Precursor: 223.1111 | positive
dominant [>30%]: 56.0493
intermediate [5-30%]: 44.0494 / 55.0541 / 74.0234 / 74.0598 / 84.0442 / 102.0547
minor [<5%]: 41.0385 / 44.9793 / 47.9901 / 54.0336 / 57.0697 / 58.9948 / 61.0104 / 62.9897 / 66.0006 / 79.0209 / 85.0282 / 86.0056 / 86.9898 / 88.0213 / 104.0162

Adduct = [M+H]+
Neutral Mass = 222.1038
Candidate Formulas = C8H18N2O3S (0.0 ppm), C6H12F2N6O (-1.1 ppm), C11H14F4 (+3.0 ppm), C9H11FN6 (+4.1 ppm); 6 CHNOPSFCl formulas within 5 ppm
Formula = C8H18N2O3S
Precursor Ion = C8H19N2O3S+
Diagnostic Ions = 57.0697 = butyl cation
Class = Organic acids and derivatives > Carboxylic acids and derivatives > Amino acids, peptides, and analogues
Smiles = CCCCS(=N)(=O)CCC(N)C(=O)O
Instrument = Orbitrap ID-X
Collision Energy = NCE 60
